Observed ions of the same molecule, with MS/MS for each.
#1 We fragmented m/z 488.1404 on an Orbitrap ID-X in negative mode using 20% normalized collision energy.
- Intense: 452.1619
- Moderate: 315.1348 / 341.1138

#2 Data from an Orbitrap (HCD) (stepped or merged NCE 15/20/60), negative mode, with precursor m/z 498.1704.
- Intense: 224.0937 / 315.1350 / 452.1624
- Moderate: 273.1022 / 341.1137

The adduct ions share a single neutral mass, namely 453.1710 from 488.1404 as [M+Cl]-, 453.1722 from 498.1704 as [M+HCOO]-.
Formula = C25H20FN7O
Fragments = from the [M+HCOO]- precursor, 452.1624 C25H19FN7O-, 315.1350 C18H15N6-, 224.0937 C12H10N5-
Smiles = Cn1cc(-c2ccc3c(Nc4cccc(NC(=O)Nc5cccc(F)c5)c4)ncnc3c2)cn1
Name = SP-96
